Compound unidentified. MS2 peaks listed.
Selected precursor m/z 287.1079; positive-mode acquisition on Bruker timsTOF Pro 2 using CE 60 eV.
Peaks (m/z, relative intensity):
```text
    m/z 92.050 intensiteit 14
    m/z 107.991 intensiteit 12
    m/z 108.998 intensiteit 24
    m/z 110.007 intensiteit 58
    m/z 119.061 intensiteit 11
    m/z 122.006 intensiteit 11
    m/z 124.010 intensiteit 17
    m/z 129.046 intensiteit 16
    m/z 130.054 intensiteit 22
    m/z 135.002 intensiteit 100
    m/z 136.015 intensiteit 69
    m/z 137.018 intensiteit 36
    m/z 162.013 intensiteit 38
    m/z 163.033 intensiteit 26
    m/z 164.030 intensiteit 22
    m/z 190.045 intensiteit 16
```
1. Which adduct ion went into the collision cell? [M+H]+
2. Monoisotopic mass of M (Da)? 286.1001
3. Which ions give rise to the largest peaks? 162.013 C7H4N3S+, 137.018 C6H5N2S+, 135.002 C6H3N2S+
4. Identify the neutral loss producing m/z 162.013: C6H11N3
5. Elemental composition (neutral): C13H14N6S
6. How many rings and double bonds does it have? 10
7. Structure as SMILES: c1csc2ncnc(N3CC(n4nc(C)nc4C)C3)c12
